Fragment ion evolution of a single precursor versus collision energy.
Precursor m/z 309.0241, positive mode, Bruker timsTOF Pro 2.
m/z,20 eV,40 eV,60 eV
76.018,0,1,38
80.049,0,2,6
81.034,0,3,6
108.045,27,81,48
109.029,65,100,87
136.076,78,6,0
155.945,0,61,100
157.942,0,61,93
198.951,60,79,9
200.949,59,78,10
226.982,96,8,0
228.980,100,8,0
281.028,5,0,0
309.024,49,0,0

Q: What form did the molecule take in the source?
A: [M+H]+
Q: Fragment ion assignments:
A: 226.982 C8H8BrN2O+; 198.951 C6H4BrN2O+; 155.945 C5H3BrN+; 136.076 C8H10NO+; 109.029 C6H5O2+; 108.045 C6H6NO+; 76.018 C5H2N+
Q: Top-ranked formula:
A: C13H13BrN2O2
Q: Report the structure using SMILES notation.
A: CCN(C(=O)c1occc1C)c1ccc(Br)cn1
